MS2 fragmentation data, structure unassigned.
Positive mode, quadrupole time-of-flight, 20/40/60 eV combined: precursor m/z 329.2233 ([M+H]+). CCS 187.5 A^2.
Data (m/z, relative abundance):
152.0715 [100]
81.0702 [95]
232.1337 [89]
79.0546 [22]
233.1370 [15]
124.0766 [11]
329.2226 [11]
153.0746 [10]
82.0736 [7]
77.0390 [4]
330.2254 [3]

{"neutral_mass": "328.2151", "precursor_ion": "C20H29N2O2+", "fragments": "232.1337 C14H18NO2+; 152.0715 C8H10NO2+; 124.0766 C7H10NO+; 81.0702 C6H9+; 79.0546 C6H7+; 77.0390 C6H5+", "formula": "C20H28N2O2", "rdbe": "8", "groups": "amide", "smiles": "O=C(NC1C=CCCC1)C1CC=CCC1C(=O)NC1C=CCCC1"}
